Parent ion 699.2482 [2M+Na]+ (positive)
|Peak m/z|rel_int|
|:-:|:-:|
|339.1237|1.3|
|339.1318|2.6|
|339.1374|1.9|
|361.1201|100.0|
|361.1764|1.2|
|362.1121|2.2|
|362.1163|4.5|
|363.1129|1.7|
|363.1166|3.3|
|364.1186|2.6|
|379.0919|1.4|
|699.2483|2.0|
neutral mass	338.1300
formula	C16H22N2O4S
instrument	Bruker timsTOF Pro 2
collision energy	20 eV
ccs	260.6
